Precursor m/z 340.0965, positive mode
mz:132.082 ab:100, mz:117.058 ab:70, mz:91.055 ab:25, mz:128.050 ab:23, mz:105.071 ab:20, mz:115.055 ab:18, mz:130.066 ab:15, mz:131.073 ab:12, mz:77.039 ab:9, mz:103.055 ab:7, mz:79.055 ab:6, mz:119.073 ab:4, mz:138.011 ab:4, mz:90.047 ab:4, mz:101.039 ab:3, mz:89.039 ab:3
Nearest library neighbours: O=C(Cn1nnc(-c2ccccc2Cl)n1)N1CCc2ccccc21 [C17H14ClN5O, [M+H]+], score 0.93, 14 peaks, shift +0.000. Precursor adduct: [M+H]+. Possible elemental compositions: C13H23FNO2PS2 (+0.1 ppm), C17H14ClN5O (+1.6 ppm), C18H9N7O (+7.0 ppm), C14H14FN3O6 (+7.6 ppm), C10H19ClN5O4P (+8.6 ppm); 85 CHNOPSFCl formulas within 10 ppm. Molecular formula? C17H14ClN5O. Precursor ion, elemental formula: C17H15ClN5O+. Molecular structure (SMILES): n1nc(-c2cccc(Cl)c2)nn1CC(=O)N1CCc2ccccc21. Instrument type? Bruker timsTOF Pro 2. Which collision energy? 60 eV. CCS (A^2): 186.0.
